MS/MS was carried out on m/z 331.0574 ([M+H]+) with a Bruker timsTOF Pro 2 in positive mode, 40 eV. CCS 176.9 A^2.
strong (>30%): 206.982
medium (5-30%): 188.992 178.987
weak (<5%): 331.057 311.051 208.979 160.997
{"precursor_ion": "C13H11ClF3N4O+", "fragments": "206.982 C8H3ClF3O+; 188.992 C8H4ClF2O+; 178.987 C7H3ClF3+", "formula": "C13H10ClF3N4O", "groups": "amide, benzene ring, trifluoromethyl, aryl chloride", "smiles": "O=C(c1cc(Cl)cc(C(F)(F)F)c1)N1CCn2cnnc2C1"}
